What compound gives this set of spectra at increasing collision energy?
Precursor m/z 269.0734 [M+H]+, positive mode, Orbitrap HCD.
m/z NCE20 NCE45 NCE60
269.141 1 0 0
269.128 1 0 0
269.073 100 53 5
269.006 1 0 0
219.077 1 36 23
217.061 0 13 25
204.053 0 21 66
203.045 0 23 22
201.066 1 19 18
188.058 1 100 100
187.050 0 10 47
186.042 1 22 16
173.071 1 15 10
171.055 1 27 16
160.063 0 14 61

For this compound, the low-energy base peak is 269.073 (C12H11F2N2O3+) and the high-energy base peak is 188.058 (C10H8N2O2+).
Propose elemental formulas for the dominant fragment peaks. 219.077 C11H11N2O3+, 217.061 C11H9N2O3+, 204.053 C10H8N2O3+, 203.045 C10H7N2O3+, 201.066 C11H9N2O2+, 188.058 C10H8N2O2+, 187.050 C10H7N2O2+, 186.042 C10H6N2O2+
What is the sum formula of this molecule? C12H10F2N2O3
Can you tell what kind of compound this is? Pyridazines and derivatives
Propose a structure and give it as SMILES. COc1cc(-c2ccc(=O)[nH]n2)ccc1OC(F)F
What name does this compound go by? zardaverine
